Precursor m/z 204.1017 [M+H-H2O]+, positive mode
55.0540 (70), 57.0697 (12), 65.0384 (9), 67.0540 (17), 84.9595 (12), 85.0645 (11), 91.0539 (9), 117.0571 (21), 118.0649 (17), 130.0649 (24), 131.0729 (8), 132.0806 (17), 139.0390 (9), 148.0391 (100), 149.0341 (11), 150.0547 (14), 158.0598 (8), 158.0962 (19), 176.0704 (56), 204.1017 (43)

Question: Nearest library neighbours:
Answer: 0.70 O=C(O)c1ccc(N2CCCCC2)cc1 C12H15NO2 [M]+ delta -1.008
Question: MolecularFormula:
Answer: C12H15NO3
Question: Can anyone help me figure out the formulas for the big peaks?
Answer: 176.0704 C10H10NO2+; 158.0962 C11H12N+; 148.0391 C8H6NO2+; 132.0806 C9H10N+; 130.0649 C9H8N+; 118.0649 C8H8N+; 117.0571 C8H7N+; 55.0540 C4H7+
Question: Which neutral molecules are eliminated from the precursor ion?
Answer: C2H4 (ethylene) to 176.0704, CH2O2 (formic acid (or H2O + CO)) to 158.0962
Question: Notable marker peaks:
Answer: 57.0697 = butyl cation
Question: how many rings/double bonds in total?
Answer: 6
Question: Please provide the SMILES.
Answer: C1CC(O)CCN1c1ccc(C(=O)O)cc1
Question: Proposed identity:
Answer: 4-(4-hydroxypiperidin-1-yl)benzoic acid
Question: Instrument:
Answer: Orbitrap ID-X
Question: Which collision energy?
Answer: NCE 45%
